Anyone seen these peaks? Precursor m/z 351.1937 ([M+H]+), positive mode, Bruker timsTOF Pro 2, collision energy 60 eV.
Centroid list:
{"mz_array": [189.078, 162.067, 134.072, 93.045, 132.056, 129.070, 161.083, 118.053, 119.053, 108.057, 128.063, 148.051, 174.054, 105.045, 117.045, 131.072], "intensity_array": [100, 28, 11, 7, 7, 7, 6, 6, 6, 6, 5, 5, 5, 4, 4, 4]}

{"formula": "C19H22N6O", "smiles": "Cc1nn(C)c(-n2cccn2)c1C(=O)NCC1NCCc2ccccc21"}
